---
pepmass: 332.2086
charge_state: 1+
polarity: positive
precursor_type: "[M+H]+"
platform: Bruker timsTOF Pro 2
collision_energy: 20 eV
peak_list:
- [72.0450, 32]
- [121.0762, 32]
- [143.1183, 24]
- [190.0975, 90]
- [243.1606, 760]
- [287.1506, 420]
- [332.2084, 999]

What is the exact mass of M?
331.2008
Peak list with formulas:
287.1506 C15H19N4O2+; 243.1606 C14H19N4+; 190.0975 C10H12N3O+
m/z 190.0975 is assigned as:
C10H12N3O+
What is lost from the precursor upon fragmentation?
C2H7N (dimethylamine or ethylamine) to 287.1506
What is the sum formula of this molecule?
C17H25N5O2
Key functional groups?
amide, urea, piperazine, pyrimidine
Structure, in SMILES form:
N1(C(=O)c2ccnc(C3CC3)n2)CCN(C(=O)N(C)C)CC1(C)C
